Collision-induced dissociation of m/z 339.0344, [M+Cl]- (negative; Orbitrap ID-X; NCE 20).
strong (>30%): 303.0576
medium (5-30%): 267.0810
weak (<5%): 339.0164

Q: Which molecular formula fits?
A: C12H17ClN2O3S
Q: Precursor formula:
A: C12H17Cl2N2O3S-
Q: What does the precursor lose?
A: ClH (hydrogen chloride) to 303.0576
Q: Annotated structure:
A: CC(C)NS(=O)(=O)c1ccc(NC(=O)C(C)Cl)cc1
